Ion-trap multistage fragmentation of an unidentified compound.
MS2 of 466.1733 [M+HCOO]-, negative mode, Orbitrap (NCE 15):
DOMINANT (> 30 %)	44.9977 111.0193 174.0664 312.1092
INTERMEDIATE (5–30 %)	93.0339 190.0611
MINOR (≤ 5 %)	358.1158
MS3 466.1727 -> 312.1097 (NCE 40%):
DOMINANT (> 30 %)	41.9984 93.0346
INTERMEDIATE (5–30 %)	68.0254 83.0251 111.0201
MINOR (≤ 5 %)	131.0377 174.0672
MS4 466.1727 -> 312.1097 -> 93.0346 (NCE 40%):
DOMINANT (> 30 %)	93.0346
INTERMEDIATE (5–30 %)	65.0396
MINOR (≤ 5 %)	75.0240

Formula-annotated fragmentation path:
C23H24N5O6- -(C8H10O3)-> C15H14N5O3- -(C9H9N5O2)-> C6H5O-
formula	C22H23N5O4
smiles	C1C(n2cc(COc3ccccc3)nn2)CN1C(=O)CNC(=O)OCc1ccccc1
